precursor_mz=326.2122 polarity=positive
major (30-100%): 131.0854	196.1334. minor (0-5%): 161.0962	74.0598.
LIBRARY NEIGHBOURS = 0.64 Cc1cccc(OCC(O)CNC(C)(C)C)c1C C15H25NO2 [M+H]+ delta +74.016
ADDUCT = [M+H]+
NEUTRAL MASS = 325.2042
FORMULA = C21H27NO2
FRAGMENTS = 196.1334 C11H18NO2+, 161.0962 C11H13O+, 131.0854 C10H11+
CLASS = Tetralins
GROUPS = alcohol, secondary amine, benzene ring
SMILES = CCc1ccccc1OCC(O)CNC1CCCc2ccccc21
INSTRUMENT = Orbitrap ID-X
COLLISION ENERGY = NCE 20%
